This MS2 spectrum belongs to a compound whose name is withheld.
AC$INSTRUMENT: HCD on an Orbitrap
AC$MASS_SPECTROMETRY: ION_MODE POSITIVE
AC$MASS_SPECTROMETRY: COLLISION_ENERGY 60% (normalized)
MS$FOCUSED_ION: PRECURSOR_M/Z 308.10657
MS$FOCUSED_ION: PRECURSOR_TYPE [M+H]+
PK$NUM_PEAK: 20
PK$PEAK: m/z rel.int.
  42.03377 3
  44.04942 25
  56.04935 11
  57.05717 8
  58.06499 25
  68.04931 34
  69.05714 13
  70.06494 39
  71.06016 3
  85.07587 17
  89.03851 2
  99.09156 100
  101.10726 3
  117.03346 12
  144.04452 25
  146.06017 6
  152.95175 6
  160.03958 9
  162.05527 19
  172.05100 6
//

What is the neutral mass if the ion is [M+H]+? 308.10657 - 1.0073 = 307.0993 Da.
Q: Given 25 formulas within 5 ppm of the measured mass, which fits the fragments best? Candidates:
C12H11F2N7O -0.1 ppm, 90%
C14H17N3O3S +0.8 ppm, 98%
C14H15ClFN5 -2.3 ppm, 87%
C9H12F3N7O2 -3.8 ppm, 87%
C8H18N7O2PS +4.1 ppm, 98%
Equal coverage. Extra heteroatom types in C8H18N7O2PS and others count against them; C14H17N3O3S stands (+0.8 ppm, RDBE 8).
Consistent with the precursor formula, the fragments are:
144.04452 C9H6NO+, loss of C5H12N2O2S
99.09156 C5H11N2+, loss of C9H7NO3S
85.07587 C4H9N2+, loss of C10H9NO3S
70.06494 C4H8N+, loss of C10H10N2O3S
68.04931 C4H6N+, loss of C10H12N2O3S
58.06499 C3H8N+, loss of C11H10N2O3S
44.04942 C2H6N+, loss of C12H12N2O3S
The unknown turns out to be Hydroxyfasudil; its formula is C14H17N3O3S and its SMILES is O=c1[nH]ccc2c(S(=O)(=O)N3CCCNCC3)cccc12.
Identify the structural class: Isoquinolones and derivatives
